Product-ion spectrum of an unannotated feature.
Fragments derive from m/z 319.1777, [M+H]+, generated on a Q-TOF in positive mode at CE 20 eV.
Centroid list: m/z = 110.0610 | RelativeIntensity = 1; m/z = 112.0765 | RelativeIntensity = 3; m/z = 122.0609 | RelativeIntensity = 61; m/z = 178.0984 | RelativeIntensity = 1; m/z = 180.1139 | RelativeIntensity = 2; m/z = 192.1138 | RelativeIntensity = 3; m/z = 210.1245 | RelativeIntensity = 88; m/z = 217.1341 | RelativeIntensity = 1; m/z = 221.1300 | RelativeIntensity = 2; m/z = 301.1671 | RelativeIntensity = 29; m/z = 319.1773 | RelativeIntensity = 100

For [M+H]+ the neutral molecule weighs 319.1777 - 1.0073 = 318.1704.
There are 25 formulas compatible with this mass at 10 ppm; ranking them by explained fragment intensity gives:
C9H22N10OS +1.7 ppm, 100%
C16H22N4O3 +3.9 ppm, 100%
C10H23N8O2P +7.1 ppm, 100%
C9H19FN10O2 +8.7 ppm, 100%
C14H27N2O4P -1.3 ppm, 98%
Tied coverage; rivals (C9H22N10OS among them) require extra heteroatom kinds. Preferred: C16H22N4O3, +3.9 ppm, RDBE 8.
Observed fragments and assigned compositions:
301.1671 C16H21N4O2+, loss of water (H2O)
210.1245 C10H16N3O2+, loss of C6H7NO
122.0609 C7H8NO+, loss of C9H15N3O2
112.0765 C6H10NO+, loss of C10H13N3O2
Identified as n1oc(CC2(O)CCCN(Cc3ncc(C4CC4)o3)C2)nc1C (molecular formula C16H22N4O3).
